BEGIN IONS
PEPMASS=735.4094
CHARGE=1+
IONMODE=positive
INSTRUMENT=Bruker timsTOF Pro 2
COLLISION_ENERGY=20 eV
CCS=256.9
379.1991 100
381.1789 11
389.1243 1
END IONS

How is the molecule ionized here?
[2M+Na]+
Anyone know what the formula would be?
C21H28N2O3
Key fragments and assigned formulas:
379.1991 C21H28N2NaO3+
